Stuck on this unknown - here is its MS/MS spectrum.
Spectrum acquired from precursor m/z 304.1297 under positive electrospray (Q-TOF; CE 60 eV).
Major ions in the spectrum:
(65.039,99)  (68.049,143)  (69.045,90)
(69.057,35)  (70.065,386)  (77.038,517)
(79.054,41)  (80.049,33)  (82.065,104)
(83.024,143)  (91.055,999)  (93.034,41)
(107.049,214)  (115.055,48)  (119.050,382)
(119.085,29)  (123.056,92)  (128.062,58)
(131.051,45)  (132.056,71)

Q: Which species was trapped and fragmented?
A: [M+H]+
Q: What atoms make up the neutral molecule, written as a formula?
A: C15H17N3O4
Q: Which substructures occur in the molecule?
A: amide; benzene ring; pyrrolidine
Q: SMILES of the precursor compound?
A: c1cccc(OC2CCN(C(=O)Cn3nc(C)oc3=O)C2)c1
